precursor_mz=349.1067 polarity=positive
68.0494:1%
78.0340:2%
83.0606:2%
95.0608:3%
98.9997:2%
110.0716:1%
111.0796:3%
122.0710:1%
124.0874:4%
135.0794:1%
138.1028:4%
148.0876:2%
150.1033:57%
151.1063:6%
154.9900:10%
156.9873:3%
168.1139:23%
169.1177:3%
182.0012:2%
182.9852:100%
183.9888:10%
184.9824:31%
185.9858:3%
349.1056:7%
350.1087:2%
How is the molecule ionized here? [M+H]+
Possible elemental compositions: C16H17ClN4O3 (+1.5 ppm), C14H21O8P (+5.8 ppm), C13H18ClF5N2O (-9.6 ppm); 106 CHNOPSFCl formulas within 10 ppm
Composition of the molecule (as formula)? C16H17ClN4O3
Note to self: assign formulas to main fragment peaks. 182.9852 C8H4ClO3+; 154.9900 C7H4ClO2+; 150.1033 C8H12N3+; 138.1028 C7H12N3+; 124.0874 C6H10N3+
Elucidated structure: CCc1nnc2n1CC(NC(=O)c1cc(Cl)c3c(c1)OCO3)CC2
Instrument: Bruker timsTOF Pro 2
Which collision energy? 40 eV
CCS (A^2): 184.1
